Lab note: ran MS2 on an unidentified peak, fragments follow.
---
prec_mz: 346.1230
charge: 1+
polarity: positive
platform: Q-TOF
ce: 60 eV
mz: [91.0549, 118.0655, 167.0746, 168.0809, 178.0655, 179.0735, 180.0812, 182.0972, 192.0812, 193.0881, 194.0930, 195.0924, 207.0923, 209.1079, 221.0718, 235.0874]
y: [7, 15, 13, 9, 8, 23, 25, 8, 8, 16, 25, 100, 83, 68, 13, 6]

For [M+H]+ the neutral molecule weighs 346.1230 - 1.0073 = 345.1157.
formula_candidates=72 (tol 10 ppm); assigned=C17H19N3O3S; error=+2.9 ppm; rdbe=10
Going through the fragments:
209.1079 C14H13N2+, loss of C3H7NO3S
207.0923 C14H11N2+, loss of C3H9NO3S
195.0924 C13H11N2+, loss of C4H9NO3S
180.0812 C13H10N+, loss of C4H10N2O3S
118.0655 C8H8N+, loss of C9H12N2O3S
Best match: CS(=O)(=O)NCC(=O)Nc1ccc(N2CCc3ccccc32)cc1 [C17H19N3O3S]
